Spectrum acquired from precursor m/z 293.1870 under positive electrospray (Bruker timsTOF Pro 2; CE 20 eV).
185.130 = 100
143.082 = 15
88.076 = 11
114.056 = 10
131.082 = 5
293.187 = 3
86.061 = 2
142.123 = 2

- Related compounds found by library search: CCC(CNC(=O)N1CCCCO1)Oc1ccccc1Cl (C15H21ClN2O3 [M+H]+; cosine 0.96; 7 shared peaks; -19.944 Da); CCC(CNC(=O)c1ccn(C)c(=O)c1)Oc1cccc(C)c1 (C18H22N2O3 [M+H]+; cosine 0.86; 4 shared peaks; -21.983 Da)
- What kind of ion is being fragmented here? [M+H]+
- Formula: C16H24N2O3
- Label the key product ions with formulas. 185.130 C9H17N2O2+, 143.082 C6H11N2O2+, 131.082 C5H11N2O2+, 114.056 C5H8NO2+, 88.076 C4H10NO+
- Annotated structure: CCC(CNC(=O)N1CCCCO1)Oc1ccccc1C
